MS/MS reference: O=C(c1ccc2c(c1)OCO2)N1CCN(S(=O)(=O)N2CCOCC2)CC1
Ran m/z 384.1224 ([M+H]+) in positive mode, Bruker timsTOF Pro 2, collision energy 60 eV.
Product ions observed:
Strong [>30%]: [121.029 [C7H5O2+]; 149.024 [C8H5O3+]]
Medium [5-30%]: [65.039 [C5H5+]]
Collision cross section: 186.9
